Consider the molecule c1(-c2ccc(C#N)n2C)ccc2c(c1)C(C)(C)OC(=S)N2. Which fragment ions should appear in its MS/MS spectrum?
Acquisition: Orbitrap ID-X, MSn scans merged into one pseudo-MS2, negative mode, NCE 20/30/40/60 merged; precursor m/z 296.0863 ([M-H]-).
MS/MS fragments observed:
Abundant (above 30% of base peak): 57.9755, 220.0874, 223.0204, 234.1029, 238.0437, 296.0851
Less abundant (5-30%): 179.0486, 205.0640, 218.0718, 219.0796, 222.0126, 222.0667, 236.1187, 268.0905
Low abundance (below 5%): 41.9983, 207.0433
